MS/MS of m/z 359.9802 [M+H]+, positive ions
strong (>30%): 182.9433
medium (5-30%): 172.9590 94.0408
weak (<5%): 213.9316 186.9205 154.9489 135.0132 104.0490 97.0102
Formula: C15H10BrN3OS
Groups: amide, benzene ring, aryl bromide
Smiles: c1ccc(C(=O)Nc2nc(-c3ccccc3)ns2)cc1Br
Instrument: Orbitrap ID-X
Collision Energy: NCE 60%
